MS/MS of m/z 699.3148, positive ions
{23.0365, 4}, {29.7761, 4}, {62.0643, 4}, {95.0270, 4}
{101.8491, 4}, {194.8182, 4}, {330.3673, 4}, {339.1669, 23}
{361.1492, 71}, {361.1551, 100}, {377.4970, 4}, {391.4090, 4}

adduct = [2M+Na]+
formula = C20H22N2O3
precursor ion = C40H44N4NaO6+
groups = amide; benzene ring
smiles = O(c1ccccc1)c1ccccc1C(C)NC(=O)C1(C(=O)NC)CC1
name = N'1-methyl-N1-[1-(2-phenoxyphenyl)ethyl]cyclopropane-1,1-dicarboxamide
instrument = Bruker timsTOF Pro 2
collision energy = 20 eV
ccs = 279.6
